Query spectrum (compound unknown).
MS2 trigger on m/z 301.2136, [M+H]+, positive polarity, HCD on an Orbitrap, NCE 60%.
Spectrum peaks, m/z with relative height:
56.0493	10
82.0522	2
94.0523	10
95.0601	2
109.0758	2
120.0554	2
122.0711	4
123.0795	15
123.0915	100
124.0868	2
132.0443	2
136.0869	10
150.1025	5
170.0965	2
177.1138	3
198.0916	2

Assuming [M+H]+, subtracting the adduct gives 301.2136 - 1.0073 = 300.2063 Da for the neutral.
We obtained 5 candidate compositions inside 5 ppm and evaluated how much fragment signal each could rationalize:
C16H24N6 +0.3 ppm, 98%
C18H27F3 -0.5 ppm, 0%
C13H25FN6O -3.5 ppm, 94%
C15H28F4O -4.3 ppm, 0%
C15H28N2O4 +4.7 ppm, 73%
Formula C16H24N6 matches the most product ion signal (+0.3 ppm, 8 rings plus double bonds).
Here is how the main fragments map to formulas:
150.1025 C8H12N3+, loss of C8H13N3
136.0869 C7H10N3+, loss of C9H15N3
123.0915 C7H11N2+, loss of C9H14N4
123.0795 C6H9N3+, loss of C10H16N3
122.0711 C6H8N3+, loss of C10H17N3
94.0523 C5H6N2+, loss of C11H19N4
56.0493 C3H6N+, loss of C13H19N5
Assign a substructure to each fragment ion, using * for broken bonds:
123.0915 *Cc1c(C)nn(C)c1C
94.0523 *c1ccnc(C)n1
What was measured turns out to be Cc1nccc(N2CCN(Cc3c(C)nn(C)c3C)CC2)n1, i.e. C16H24N6.
